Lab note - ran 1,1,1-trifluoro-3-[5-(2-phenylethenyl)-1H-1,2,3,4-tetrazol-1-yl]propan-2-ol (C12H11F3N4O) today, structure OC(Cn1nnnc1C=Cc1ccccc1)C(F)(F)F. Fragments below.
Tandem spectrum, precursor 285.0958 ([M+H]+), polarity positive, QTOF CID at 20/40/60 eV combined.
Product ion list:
77.039 14 = C6H5+
103.055 42 = C8H7+
104.049 3
130.066 100
242.079 67
285.096 19 = C12H12F3N4O+
